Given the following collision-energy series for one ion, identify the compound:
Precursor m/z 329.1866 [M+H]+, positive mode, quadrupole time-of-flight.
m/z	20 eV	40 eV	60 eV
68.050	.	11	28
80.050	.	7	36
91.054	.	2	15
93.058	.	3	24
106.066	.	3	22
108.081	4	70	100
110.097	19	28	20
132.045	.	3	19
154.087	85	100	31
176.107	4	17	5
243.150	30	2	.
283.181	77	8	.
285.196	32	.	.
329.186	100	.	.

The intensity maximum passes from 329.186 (C19H25N2O3+) at low energy to 108.081 (C7H10N+) at high energy.
1. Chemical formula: C19H24N2O3
2. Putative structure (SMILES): c12ccccc1N(C(=O)C1CCC(C(=O)O)N1C1CC1)CCCC2
